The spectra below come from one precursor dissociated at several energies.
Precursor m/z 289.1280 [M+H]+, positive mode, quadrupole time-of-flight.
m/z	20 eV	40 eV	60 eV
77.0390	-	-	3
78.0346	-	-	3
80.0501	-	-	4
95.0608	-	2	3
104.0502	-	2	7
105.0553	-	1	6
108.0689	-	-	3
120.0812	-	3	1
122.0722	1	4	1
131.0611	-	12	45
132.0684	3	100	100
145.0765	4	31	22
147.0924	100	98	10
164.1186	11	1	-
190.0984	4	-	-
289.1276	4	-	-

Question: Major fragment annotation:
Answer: 164.1186 C9H14N3+; 145.0765 C9H9N2+; 132.0684 C8H8N2+
Question: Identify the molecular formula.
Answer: C12H15F3N4O
Question: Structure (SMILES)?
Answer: Cc1ccnc(C(NC(=O)NCC(F)(F)F)C2CC2)n1
Question: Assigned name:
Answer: 1-[cyclopropyl(4-methylpyrimidin-2-yl)methyl]-3-(2,2,2-trifluoroethyl)urea
